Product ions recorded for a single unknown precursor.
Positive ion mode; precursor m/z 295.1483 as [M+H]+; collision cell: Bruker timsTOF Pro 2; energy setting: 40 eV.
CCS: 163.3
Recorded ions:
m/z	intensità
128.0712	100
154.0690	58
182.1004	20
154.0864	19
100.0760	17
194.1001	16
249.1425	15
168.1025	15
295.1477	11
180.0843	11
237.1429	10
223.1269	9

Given [M+H]+, one obtains M = 295.1483 - 1.0073 = 294.1410 Da.
Formula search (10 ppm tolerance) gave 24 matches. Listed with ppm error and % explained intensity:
C12H23FN2O3S -1.1 ppm, 82%
C15H22N2O2S +2.8 ppm, 100%
C12H20F2N2O4 +6.5 ppm, 70%
Going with C15H22N2O2S here - most fragments fit it, +2.8 ppm off, RDBE 6.
Peak-by-peak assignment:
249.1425 C14H21N2S+, loss of formic acid (or H2O + CO) (CH2O2)
194.1001 C11H16NS+, loss of C4H7NO2
182.1004 C10H16NS+, loss of C5H7NO2
154.0864 C8H12NO2+, loss of C7H11NS
154.0690 C8H12NS+, loss of C7H11NO2
128.0712 C6H10NO2+, loss of C9H13NS
100.0760 C5H10NO+, loss of C10H13NOS
Observed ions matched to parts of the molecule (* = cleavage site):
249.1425 *CCC(*)N1CCCC(c2nc(C(C)C)cs2)C1
194.1001 *CCCC(C*)c1nc(C(C)C)cs1
154.0864 *CCCN(C*)C1CCOC1=O
Verdict: CC(C)c1csc(C2CCCN(C3CCOC3=O)C2)n1 (formula C15H22N2O2S).
